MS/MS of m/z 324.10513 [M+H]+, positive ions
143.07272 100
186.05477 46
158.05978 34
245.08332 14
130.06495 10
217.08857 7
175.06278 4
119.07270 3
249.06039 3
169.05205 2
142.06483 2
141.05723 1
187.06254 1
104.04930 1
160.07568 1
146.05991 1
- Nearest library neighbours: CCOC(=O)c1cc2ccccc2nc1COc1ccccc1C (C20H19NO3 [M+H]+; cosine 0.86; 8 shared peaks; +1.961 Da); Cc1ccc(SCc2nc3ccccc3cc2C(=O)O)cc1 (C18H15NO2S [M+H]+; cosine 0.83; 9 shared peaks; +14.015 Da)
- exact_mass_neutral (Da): 323.0980
- Which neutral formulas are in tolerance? C11H13N7O5 (+0.1 ppm), C19H17NO2S (-0.5 ppm), C8H17ClF3N5O3 (+2.0 ppm), C13H23Cl2N3S (-3.5 ppm), C16H18FNO3S (-4.0 ppm); 29 CHNOPSFCl formulas within 5 ppm
- Chemical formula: C19H17NO2S
- List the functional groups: ester; thioether; benzene ring; pyridine
- Output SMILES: CCOC(=O)c1cc2ccccc2nc1CSc1ccccc1
- Instrument: Orbitrap ID-X
- Which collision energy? NCE 60%
